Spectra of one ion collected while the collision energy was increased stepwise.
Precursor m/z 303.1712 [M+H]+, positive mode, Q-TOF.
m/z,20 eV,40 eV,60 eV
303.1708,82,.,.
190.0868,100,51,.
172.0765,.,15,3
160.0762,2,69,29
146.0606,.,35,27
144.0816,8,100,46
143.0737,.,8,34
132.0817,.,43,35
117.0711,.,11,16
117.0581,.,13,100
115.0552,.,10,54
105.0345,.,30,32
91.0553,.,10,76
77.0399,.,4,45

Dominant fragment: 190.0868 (C11H12NO2+) at low energy, 117.0581 (C8H7N+) at high energy.
Question: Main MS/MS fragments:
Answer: 190.0868 C11H12NO2+, 172.0765 C11H10NO+, 160.0762 C10H10NO+, 146.0606 C9H8NO+, 144.0816 C10H10N+, 143.0737 C10H9N+, 132.0817 C9H10N+, 117.0711 C9H9+
Question: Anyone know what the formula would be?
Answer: C17H22N2O3
Question: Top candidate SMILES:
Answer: O=C(c1ccccc1N1CCOCC1)N1CC(O)C2(CC2)C1
